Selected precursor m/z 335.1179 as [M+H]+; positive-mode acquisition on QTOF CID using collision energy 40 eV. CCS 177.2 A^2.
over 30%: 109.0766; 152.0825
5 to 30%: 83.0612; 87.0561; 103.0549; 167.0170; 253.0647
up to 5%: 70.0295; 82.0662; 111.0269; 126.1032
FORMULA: C15H18N4O3S
GROUPS: urea, benzene ring, pyrazole
SMILES: Cc1cnn(CCNC(=O)NC2CS(=O)(=O)c3ccccc32)c1
